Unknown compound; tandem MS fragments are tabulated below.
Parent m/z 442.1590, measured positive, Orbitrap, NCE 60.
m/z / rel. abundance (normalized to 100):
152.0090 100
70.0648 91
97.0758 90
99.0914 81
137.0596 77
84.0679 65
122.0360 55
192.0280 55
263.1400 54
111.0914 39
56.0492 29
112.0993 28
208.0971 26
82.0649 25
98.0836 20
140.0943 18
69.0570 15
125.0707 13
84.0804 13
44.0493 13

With [M+H]+ as the ion type, we get M = 442.1590 - 1.0073 = 441.1517.
Accurate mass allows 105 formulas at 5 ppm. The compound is C23H24FN3O3S (-1.2 ppm, 13 rings plus double bonds).
Consistent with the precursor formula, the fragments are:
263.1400 C14H19N2O3+, loss of C9H6FNS
192.0280 C10H7FNS+, loss of C13H18N2O3
137.0596 C8H9O2+, loss of C15H16FN3OS
99.0914 C5H11N2+, loss of C18H14FNO3S
97.0758 C5H9N2+, loss of C18H16FNO3S
84.0679 C4H8N2+, loss of C19H17FNO3S
70.0648 C4H8N+, loss of C19H17FN2O3S
Fragmentation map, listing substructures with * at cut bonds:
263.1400 *CN1CCN(C(=O)COc2ccccc2OC)CC1
192.0280 *Cc1nc(-c2ccc(F)cc2)cs1
137.0596 *COc1ccccc1OC
99.0914 *CN1CCN(*)CC1
With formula C23H24FN3O3S, the structure that explains the spectrum is COc1ccccc1OCC(=O)N1CCN(Cc2nc(-c3ccc(F)cc3)cs2)CC1.
